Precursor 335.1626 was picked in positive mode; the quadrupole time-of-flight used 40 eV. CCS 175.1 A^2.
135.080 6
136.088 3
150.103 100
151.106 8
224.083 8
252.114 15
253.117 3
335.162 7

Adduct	[M+H]+
Neutral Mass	334.1542
Candidate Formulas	C18H18N6O (+3.3 ppm), C8H24F2N8S2 (+5.9 ppm), C15H22N6OS (-6.8 ppm), C20H27ClS (+9.3 ppm); 47 CHNOPSFCl formulas within 10 ppm
Formula	C18H18N6O
Smiles	c12ncnc(N3CCCC(c4nncn4C)C3)c1oc1ccccc12
